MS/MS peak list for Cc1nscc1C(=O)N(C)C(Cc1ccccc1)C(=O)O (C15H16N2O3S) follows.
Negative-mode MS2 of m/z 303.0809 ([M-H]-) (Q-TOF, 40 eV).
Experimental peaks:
peak_list = [(98.0074, 100, "C4H4NS-"), (103.0552, 4, "C8H7-"), (114.0023, 5, "C4H4NOS-"), (121.0408, 7), (153.0131, 5, "C6H5N2OS-"), (155.0284, 7, "C6H7N2OS-"), (168.0366, 4, "C7H8N2OS-"), (218.0649, 6)]
Collision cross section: 167.4
